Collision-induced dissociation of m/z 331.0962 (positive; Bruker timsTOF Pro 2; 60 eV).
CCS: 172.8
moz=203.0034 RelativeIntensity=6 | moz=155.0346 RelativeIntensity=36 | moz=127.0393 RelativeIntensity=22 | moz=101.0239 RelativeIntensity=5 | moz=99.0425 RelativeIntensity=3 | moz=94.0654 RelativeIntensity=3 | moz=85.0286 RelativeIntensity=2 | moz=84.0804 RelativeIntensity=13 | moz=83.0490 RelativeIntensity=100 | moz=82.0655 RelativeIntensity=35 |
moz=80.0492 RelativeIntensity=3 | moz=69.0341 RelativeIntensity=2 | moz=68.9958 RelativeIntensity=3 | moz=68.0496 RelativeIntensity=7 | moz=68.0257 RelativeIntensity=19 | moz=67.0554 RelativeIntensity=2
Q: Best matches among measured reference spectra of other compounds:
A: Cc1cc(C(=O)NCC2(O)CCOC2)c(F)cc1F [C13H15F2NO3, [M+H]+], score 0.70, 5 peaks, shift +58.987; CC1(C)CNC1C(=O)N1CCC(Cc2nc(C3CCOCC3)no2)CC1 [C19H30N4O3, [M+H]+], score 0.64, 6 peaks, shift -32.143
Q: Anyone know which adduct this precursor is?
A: [M+H]+
Q: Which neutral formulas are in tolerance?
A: C11H12F2N6O4 (+0.3 ppm), C8H17Cl2FN8O (+0.9 ppm), C13H18N2O6S (+1.1 ppm), C16H15ClN4O2 (+1.7 ppm), C17H10N6O2 (+7.3 ppm); 83 CHNOPSFCl formulas within 10 ppm
Q: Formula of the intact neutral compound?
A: C13H18N2O6S
Q: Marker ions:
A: 84.0804 = tetrahydropyridinium (piperidine type)
Q: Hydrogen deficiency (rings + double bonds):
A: 6
Q: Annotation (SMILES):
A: COC(=O)c1cc(S(=O)(=O)N2CCC(C(N)=O)CC2)c(C)o1
